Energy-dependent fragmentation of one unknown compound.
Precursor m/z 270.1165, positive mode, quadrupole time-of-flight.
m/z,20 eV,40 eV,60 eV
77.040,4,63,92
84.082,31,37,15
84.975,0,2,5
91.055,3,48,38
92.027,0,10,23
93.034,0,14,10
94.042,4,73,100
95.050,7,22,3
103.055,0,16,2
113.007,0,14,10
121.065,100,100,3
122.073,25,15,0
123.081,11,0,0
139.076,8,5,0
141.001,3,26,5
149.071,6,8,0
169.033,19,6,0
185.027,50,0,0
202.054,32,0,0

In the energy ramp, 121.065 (C8H9O+) starts as the base peak and 94.042 (C6H6O+) ends as it.
- In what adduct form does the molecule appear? [M+H]+
- Neutral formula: C13H19NO3S
- Which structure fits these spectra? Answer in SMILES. CCOc1cccc(S(=O)(=O)NC2CC2CC)c1
